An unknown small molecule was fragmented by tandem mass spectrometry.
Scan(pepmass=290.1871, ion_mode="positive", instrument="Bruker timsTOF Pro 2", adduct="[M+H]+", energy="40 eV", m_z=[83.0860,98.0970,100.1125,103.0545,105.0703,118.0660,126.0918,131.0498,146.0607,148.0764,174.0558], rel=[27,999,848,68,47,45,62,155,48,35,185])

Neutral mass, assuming [M+H]+: 290.1871 - 1.0073 = 289.1798 Da.
Of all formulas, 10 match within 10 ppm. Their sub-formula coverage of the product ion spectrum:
C9H23N9S +0.4 ppm, 84%
C16H23N3O2 +2.8 ppm, 100%
C11H24ClN7 +5.7 ppm, 84%
C9H20FN9O +8.1 ppm, 79%
C16H23N3O2 is favoured by the fragmentation data (+2.8 ppm; RDBE 7).
Subformula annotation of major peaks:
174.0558 C10H8NO2+, loss of C6H16N2
131.0498 C9H7O+, loss of C7H17N3O
103.0545 C8H7+, loss of C8H17N3O2
100.1125 C6H14N+, loss of C10H10N2O2
98.0970 C6H12N+, loss of C10H12N2O2
The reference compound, c1(CCNC(=O)N2CCC(C)CC2)cccc(C(N)=O)c1, has the formula C16H23N3O2.
